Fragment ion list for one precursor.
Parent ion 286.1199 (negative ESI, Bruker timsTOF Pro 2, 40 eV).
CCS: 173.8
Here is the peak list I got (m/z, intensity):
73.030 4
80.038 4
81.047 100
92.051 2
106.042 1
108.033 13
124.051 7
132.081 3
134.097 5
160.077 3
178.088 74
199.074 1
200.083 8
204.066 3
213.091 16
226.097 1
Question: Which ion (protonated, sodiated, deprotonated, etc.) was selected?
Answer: [M-H-H2O]-
Question: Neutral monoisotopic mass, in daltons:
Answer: 305.1376
Question: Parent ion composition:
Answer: C15H16N3O3-
Question: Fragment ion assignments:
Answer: 178.088 C10H12NO2-, 108.033 C5H4N2O-, 81.047 C4H5N2-
Question: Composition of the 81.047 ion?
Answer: C4H5N2-
Question: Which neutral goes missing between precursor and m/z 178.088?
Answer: C5H4N2O
Question: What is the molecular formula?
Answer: C15H19N3O4
Question: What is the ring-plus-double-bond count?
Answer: 8
Question: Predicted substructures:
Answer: amide, pyridine, morpholine
Question: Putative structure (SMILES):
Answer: n1ccc(C(=O)N2CCOCC2C(N)=O)cc1OC1CCC1
